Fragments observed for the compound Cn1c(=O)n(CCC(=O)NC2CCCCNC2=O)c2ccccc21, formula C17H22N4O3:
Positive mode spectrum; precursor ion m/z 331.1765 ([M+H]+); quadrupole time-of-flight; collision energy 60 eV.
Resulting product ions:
# MZ|rel. int.
84.081|4
92.050|16
133.077|54
149.072|11
161.072|100
Collision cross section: 182.0
